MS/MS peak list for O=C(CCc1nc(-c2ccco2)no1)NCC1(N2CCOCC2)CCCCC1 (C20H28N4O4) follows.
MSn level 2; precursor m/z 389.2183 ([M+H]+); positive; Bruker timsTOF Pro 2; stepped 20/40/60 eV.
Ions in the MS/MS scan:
389.218 100 C20H29N4O4+
302.151 58 C16H20N3O3+
208.073 11 C9H10N3O3+
194.119 16 C11H16NO2+
163.051 8 C8H7N2O2+
100.040 37
95.086 23 C7H11+
88.076 30 C4H10NO+
